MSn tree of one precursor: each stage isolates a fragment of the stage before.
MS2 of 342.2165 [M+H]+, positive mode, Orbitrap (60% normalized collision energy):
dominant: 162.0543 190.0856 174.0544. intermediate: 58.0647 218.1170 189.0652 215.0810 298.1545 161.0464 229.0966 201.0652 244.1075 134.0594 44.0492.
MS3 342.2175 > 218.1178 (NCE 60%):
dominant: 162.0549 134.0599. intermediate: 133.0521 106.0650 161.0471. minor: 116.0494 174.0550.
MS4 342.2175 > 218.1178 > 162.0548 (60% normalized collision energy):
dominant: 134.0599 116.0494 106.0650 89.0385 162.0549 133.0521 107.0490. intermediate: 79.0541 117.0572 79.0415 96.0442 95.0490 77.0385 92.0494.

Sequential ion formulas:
C20H28N3O2+ -(C7H12N2)-> C13H16NO2+ -(C4H8)-> C9H8NO2+
Q: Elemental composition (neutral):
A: C20H27N3O2
Q: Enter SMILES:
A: CCOc1cc2nccc(N3CC4CN(C)CC4C3)c2cc1OCC
Q: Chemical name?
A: 4-[(3aR,6aS)-5-methyl-octahydropyrrolo[3,4-c]pyrrol-2-yl]-6,7-diethoxyquinoline
